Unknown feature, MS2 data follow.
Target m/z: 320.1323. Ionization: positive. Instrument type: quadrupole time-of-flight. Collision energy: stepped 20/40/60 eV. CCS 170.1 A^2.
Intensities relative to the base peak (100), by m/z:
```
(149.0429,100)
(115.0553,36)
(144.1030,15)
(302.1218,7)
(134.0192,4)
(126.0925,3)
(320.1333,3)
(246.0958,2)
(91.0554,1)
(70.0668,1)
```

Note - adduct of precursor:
[M+H]+
Molecular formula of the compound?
C17H21NO3S
What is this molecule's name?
3-[N-cyclopropyl-1-(3,4-dihydro-1H-2-benzothiopyran-1-yl)formamido]-2-methylpropanoic acid
Best-matching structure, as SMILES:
CC(CN(C(=O)C1SCCc2ccccc21)C1CC1)C(=O)O
